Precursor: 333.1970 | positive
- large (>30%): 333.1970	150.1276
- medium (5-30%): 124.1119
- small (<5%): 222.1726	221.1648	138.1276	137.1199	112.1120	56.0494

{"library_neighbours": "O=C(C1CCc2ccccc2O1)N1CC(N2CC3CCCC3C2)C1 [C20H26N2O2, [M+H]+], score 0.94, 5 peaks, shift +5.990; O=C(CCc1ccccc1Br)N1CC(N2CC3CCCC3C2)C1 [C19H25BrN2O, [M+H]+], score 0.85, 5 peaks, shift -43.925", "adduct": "[M+H]+", "candidate_formulas": "C9H23F3N8O2 (+0.4 ppm), C19H25FN2O2 (-0.9 ppm), C16H29ClF4 (+1.0 ppm), C14H26ClFN6 (+1.7 ppm), C16H26F2N2O3 (-4.3 ppm); 15 CHNOPSFCl formulas within 5 ppm", "formula": "C19H25FN2O2", "fragments": "150.1276 C10H16N+; 124.1119 C8H14N+", "smiles": "C1C(N2CC3CCCC3C2)CN1C(=O)C(C)Oc1ccccc1F", "instrument": "Orbitrap ID-X", "collision_energy": "NCE 20"}
